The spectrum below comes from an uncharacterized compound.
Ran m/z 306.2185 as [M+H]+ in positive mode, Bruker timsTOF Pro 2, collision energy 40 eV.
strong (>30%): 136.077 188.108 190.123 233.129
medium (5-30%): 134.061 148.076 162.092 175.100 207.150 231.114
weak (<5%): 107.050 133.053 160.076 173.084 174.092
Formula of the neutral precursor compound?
C17H27N3O2
Substructure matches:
methoxy; aniline nitrogen; urea; benzene ring; pyrrolidine
Give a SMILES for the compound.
CCC(C)NC(=O)NCC1CCN(c2cccc(OC)c2)C1
